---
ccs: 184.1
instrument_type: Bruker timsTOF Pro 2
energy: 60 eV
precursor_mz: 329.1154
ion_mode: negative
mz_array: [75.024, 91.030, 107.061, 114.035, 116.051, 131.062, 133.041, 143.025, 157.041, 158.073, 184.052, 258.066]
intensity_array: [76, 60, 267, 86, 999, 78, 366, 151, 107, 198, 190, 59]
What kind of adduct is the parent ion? [M-H]-. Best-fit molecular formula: C18H14N6O. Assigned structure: O=C(Nc1cccc(-n2ccnc2)c1)c1cccc(-n2ccnn2)c1.
